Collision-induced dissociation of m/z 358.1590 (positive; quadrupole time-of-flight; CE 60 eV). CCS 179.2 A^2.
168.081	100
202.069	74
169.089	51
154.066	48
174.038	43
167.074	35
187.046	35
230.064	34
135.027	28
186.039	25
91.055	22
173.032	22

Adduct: [M+H]+
Candidate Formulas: C14H26F2NO5P (+0.2 ppm), C13H29Cl2N5S (-1.0 ppm), C19H23N3O2S (+1.8 ppm), C24H23NS (-9.5 ppm); 68 CHNOPSFCl formulas within 10 ppm
Formula: C19H23N3O2S
Precursor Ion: C19H24N3O2S+
Fragments: 230.064 C13H12NOS+; 202.069 C12H12NS+; 187.046 C11H9NS+; 186.039 C11H8NS+; 174.038 C10H8NS+; 135.027 C8H7S+
Smiles: CN1CCCN(C(=O)c2c(-n3cccc3)sc3c2CCCC3)CC1=O
Name: 1-methyl-4-[2-(1H-pyrrol-1-yl)-4,5,6,7-tetrahydro-1-benzothiophene-3-carbonyl]-1,4-diazepan-2-one
